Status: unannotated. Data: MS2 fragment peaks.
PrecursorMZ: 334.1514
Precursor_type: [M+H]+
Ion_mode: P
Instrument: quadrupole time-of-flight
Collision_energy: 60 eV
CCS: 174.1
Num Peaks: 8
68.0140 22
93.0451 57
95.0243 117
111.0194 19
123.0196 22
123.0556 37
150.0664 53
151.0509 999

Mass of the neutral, [M+H]+ basis: 334.1514 - 1.0073 = 333.1441 Da
Against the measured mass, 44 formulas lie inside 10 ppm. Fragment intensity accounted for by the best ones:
C15H19N5O4 +1.3 ppm, 100%
C12H20FN5O5 -2.2 ppm, 100%
C13H24N3O5P -3.7 ppm, 100%
Fragment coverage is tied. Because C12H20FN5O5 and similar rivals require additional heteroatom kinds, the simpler C15H19N5O4 is chosen (+1.3 ppm; RDBE 9).
Which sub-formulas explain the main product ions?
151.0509 C7H7N2O2+, loss of C8H13N3O2
150.0664 C7H8N3O+, loss of C8H12N2O3
123.0556 C6H7N2O+, loss of C9H13N3O3
95.0243 C4H3N2O+, loss of C11H17N3O3
93.0451 C5H5N2+, loss of C10H15N3O4
Portions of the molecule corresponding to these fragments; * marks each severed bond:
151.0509 *C(=O)c1cc2n(n1)CCCO2
123.0556 *c1cc2n(n1)CCCO2
95.0243 *Oc1cnn(C)c1
Everything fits c12cc(C(=O)NC3COCC3Oc3cnn(C)c3)nn1CCCO2, a C15H19N5O4 molecule.
